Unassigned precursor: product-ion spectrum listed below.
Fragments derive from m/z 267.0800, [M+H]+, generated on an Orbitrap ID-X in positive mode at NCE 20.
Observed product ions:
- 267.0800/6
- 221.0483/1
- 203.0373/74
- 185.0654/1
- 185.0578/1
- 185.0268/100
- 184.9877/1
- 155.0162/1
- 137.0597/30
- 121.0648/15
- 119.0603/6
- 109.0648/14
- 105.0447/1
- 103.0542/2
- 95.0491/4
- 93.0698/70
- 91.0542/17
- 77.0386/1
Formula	C12H14N2O3S
Smiles	COc1ccc(C)cc1S(=O)(=O)n1ccc(C)n1
